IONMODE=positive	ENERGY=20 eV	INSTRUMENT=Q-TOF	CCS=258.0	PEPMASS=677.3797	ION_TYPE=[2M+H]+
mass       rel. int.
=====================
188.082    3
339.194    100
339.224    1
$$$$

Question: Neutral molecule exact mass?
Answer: 338.1855
Question: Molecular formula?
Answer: C18H22N6O
Question: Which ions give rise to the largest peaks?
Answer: 339.194 C18H23N6O+; 188.082 C10H10N3O+
Question: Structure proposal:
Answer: CN(C)c1nc2cc(C(=O)N3CCCCC3c3cc[nH]n3)ccc2[nH]1
